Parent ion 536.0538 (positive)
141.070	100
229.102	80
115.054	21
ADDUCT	[M+H]+
NEUTRAL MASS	535.0453
FORMULA	C27H22BrNO4S
PRECURSOR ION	C27H23BrNO4S+
FRAGMENTS	141.070 C11H9+, 115.054 C9H7+
SMILES	COc1ccc(Br)cc1S(=O)(=O)NC(=O)C=Cc1ccccc1Cc1ccc2ccccc2c1
INSTRUMENT	Orbitrap ID-X
COLLISION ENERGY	NCE 30
